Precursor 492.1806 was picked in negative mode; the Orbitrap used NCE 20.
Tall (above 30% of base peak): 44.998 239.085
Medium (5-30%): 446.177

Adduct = [M+HCOO]-
Neutral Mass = 447.1828
Candidate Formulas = C12H27F2N9O5S (0.0 ppm), C22H29N3O5S (-0.9 ppm), C23H22FN7O2 (+1.1 ppm), C22H27ClFN5O2 (-3.0 ppm), C17H33Cl2F2N5S (+5.0 ppm); 88 CHNOPSFCl formulas within 5 ppm
Formula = C22H29N3O5S
Smiles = COc1cccc(OC)c1C(=O)NCCS(=O)(=O)N1CCN(Cc2ccccc2)CC1
